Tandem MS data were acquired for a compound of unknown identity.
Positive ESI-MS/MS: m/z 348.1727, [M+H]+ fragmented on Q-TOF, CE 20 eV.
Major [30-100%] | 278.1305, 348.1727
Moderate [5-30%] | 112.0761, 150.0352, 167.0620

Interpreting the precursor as [M+H]+ gives M = 348.1727 - 1.0073, i.e. 347.1654 Da.
Taking C18H22FN3O3 from the 52 candidates at 10 ppm (+2.6 ppm error, RDBE 9).
Fragment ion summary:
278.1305 C14H17FN3O2+, loss of C4H6O
167.0620 C8H8FN2O+, loss of C10H15NO2
112.0761 C6H10NO+, loss of C12H13FN2O2
The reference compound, CC(C)C(=O)N1CCC(c2nc(COc3cccc(F)c3)no2)CC1, has the formula C18H22FN3O3.
